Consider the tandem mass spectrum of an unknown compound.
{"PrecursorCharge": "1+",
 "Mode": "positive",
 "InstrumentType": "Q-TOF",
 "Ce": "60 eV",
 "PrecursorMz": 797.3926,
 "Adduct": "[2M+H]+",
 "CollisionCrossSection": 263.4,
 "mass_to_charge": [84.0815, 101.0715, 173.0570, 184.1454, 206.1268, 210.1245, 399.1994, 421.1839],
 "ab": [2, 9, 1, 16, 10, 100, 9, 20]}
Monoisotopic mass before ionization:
398.1930
The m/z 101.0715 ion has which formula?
C4H9N2O+
What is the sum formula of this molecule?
C19H25F3N4O2
Groups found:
urea; benzene ring; piperidine; trifluoromethyl
Compound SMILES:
O=C(NCc1ccccc1CC(F)(F)F)N1CCC(N2CCCNC2=O)CC1
